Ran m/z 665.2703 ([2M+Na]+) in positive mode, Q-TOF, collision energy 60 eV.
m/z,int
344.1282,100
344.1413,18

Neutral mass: 321.1399. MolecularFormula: C17H23NO3S. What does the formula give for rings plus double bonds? 7.
